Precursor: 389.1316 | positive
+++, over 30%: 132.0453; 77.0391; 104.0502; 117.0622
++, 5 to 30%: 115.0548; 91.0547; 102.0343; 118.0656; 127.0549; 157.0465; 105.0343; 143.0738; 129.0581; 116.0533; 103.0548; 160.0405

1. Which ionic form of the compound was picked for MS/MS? [M+H]+
2. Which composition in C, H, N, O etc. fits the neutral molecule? C20H18F2N2O4
3. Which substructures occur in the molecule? amide; benzene ring; morpholine
4. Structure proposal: O=C(Cc1noc2ccccc12)N1CCOC(c2cccc(OC(F)F)c2)C1
5. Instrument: Bruker timsTOF Pro 2
6. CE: 60 eV
7. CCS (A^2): 186.4
